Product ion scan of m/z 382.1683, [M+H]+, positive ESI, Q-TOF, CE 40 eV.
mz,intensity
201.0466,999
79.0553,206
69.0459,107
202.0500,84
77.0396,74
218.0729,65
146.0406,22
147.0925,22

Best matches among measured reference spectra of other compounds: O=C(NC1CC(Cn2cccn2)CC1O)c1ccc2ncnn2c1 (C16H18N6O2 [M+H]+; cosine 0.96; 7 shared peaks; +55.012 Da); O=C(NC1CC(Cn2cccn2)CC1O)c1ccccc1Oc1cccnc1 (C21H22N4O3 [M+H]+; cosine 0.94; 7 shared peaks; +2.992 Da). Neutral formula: C20H20FN5O2. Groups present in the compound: amide, alcohol, benzene ring, pyrazole, pyrimidine, aryl fluoride. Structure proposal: C1(O)CC(Cn2cccn2)CC1NC(=O)c1ccc(-c2cncnc2)cc1F.
